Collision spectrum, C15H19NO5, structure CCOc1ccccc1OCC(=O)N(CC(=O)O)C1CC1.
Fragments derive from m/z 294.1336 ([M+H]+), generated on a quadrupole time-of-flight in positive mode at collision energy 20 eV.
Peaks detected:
strong (>30%): 151.076 [C9H11O2+]
medium (5-30%): 128.071 [C6H10NO2+] 123.045 [C7H7O2+] 294.134 [C15H20NO5+] 121.066 [C8H9O+] 95.050 [C6H7O+] 116.071 [C5H10NO2+]
weak (<5%): 100.076 [C5H10NO+] 122.037 [C7H6O2+]
CCS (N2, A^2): 165.4
